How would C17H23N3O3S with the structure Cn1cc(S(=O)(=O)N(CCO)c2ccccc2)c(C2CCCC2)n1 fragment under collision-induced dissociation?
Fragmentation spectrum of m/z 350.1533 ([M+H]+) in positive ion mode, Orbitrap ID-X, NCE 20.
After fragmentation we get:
Peak m/z	Rel. Int.	ion
106.065	0.237	C7H8N+
120.080	0.785	C8H10N+
136.075	0.029	C8H10NO+
137.083	1.000	C8H11NO+
151.123	0.033	C9H15N2+
213.069	0.034	C9H13N2O2S+
350.153	0.274	C17H24N3O3S+
